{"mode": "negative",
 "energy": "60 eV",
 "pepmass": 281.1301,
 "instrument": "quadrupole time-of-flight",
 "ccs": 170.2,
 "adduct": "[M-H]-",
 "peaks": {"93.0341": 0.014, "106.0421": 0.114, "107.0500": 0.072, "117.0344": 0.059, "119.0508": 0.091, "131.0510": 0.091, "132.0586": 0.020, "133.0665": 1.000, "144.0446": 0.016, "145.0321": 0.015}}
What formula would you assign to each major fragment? 133.0665 C9H9O-; 131.0510 C9H7O-; 119.0508 C8H7O-; 107.0500 C7H7O-; 106.0421 C7H6O-
Peak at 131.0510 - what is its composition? C9H7O-
Deduce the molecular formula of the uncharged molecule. C17H18N2O2
Which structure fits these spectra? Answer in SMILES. CC(NC(=O)C1COc2ccccc2C1)c1ccncc1
